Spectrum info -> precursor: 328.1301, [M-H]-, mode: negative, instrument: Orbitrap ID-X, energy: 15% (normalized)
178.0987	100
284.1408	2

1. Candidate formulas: C15H21F2N3OS (+0.1 ppm), C17H19N3O4 (-0.5 ppm), C9H21ClFN7O3 (-1.4 ppm), C12H22F3N3O2S (-3.4 ppm); 24 CHNOPSFCl formulas within 5 ppm
2. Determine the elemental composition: C17H19N3O4
3. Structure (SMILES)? O=C(O)C1c2ccccc2OCCN1C(=O)c1c(C)nn(C)c1C
